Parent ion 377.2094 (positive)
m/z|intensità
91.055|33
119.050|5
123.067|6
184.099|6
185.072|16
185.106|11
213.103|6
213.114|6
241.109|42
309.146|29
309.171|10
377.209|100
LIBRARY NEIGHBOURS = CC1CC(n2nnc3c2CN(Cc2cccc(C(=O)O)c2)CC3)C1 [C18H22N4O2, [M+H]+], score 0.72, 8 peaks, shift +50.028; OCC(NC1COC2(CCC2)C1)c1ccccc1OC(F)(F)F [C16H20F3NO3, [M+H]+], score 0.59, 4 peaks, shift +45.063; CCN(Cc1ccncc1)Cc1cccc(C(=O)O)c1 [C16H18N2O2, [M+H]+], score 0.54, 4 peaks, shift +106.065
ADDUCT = [M+H]+
CANDIDATE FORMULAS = C21H24N6O (+2.6 ppm), C15H26F2N6O3 (-3.5 ppm), C10H30ClFN10S (-7.2 ppm); 57 CHNOPSFCl formulas within 10 ppm
FORMULA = C21H24N6O
PRECURSOR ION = C21H25N6O+
FRAGMENTS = 309.171 C18H21N4O+, 309.146 C16H17N6O+, 241.109 C13H13N4O+, 213.114 C12H13N4+, 213.103 C13H13N2O+, 185.072 C11H9N2O+, 123.067 C5H7N4+, 91.055 C7H7+
GROUPS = amide; benzene ring; pyrazole
SMILES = CC1CC(n2nnc3c2CN(C(=O)c2ccc(Cn4cccn4)cc2)CC3)C1
INSTRUMENT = Bruker timsTOF Pro 2
COLLISION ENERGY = stepped 20/40/60 eV
CCS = 195.1
